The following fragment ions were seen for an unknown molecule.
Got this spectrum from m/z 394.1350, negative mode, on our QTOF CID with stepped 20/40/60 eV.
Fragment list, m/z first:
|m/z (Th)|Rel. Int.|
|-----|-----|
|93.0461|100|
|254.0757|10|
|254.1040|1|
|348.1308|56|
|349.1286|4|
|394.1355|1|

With [M+HCOO]- as the ion type, we get M = 394.1350 - 44.9982 = 349.1368.
Accurate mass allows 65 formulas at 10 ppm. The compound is C16H20FN5OS (-1.3 ppm, 9 rings plus double bonds).
Here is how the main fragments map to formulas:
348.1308 C16H19FN5OS-, loss of formic acid from the adduct (CH2O2)
93.0461 C5H5N2-, loss of C12H16FN3O3S
Substructures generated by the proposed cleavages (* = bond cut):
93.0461 *Nc1cccnc1
Verdict: Cc1nc(CN2CC(F)CC2CNC(=O)Nc2cccnc2)cs1 (formula C16H20FN5OS).
